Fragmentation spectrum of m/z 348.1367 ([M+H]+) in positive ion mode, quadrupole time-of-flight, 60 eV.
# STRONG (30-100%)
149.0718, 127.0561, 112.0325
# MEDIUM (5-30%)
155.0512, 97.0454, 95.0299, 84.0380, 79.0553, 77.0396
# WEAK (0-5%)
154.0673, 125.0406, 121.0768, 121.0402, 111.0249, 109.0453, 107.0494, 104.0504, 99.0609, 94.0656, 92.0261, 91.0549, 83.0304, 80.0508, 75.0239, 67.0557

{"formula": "C17H18FN3O4", "smiles": "COc1ccc(C(NC(=O)c2n[nH]c3c2CCCC3)C(=O)O)cc1F"}
